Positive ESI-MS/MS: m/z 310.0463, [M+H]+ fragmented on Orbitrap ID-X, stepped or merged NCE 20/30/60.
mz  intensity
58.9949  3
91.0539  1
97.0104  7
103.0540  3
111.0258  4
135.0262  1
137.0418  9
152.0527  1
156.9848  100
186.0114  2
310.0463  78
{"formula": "C15H13ClFNOS", "smiles": "O=C(c1ccc(F)cc1Cl)N1CCC(c2cccs2)C1"}
